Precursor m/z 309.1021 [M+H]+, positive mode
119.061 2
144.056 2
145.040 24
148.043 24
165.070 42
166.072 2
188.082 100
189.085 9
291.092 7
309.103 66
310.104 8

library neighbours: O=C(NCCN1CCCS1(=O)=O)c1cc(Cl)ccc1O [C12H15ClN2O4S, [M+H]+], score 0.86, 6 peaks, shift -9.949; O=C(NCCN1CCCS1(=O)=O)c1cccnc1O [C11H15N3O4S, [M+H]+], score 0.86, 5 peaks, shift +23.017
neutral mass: 308.0943
candidate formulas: C21H12N2O (-0.5 ppm), C9H19ClF2N2O5 (-0.8 ppm), C13H16N4O3S (+1.7 ppm), C13H19ClF2N2S (+7.4 ppm); 54 CHNOPSFCl formulas within 10 ppm
formula: C13H16N4O3S
fragments: 291.092 C13H15N4O2S+; 188.082 C10H10N3O+; 148.043 C5H10NO2S+; 145.040 C8H5N2O+
neutral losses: H2O (water) to 291.092
groups: amide; sulfonamide; benzene ring; pyrazole
smiles: O=C(NCCN1CCCS1(=O)=O)c1n[nH]c2ccccc12
instrument: Bruker timsTOF Pro 2
collision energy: 20 eV
ccs: 165.3
